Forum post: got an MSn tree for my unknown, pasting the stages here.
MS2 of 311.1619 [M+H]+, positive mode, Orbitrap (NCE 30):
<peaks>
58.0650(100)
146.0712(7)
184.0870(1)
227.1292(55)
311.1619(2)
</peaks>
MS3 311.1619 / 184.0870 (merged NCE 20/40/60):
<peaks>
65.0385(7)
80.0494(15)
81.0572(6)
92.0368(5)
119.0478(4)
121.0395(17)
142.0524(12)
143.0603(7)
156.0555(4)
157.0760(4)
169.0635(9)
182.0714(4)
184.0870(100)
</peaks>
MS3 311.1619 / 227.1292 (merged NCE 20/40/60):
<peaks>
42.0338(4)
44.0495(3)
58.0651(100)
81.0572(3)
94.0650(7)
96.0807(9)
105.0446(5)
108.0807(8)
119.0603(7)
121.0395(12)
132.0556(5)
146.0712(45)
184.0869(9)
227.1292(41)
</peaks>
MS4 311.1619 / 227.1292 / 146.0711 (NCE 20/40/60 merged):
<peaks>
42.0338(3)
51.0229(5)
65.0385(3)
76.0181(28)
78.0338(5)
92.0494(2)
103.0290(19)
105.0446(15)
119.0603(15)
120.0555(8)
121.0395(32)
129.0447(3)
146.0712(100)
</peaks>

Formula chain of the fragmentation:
C16H19N6O+, minus C5H9N3O gives C11H10N3+
C16H19N6O+, minus C3H4N2O gives C13H15N4+, minus C5H7N gives C8H8N3+
Formula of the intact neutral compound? C16H18N6O. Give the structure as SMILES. Cc1nnc(CN2CC3CN(c4ccc(C#N)cn4)CC3C2)o1.
